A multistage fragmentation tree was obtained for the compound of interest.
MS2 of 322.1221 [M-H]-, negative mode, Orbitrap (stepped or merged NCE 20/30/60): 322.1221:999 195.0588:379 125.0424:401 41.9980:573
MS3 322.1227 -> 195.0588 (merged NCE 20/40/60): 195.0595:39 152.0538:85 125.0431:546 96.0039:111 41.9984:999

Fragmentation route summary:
C15H20N3O3S- -(C6H9NO2)-> C9H11N2OS-
{"formula": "C15H21N3O3S", "smiles": "C1CN(C(=O)c2scnc2C2CCCC2)CCC1(O)C(N)=O"}
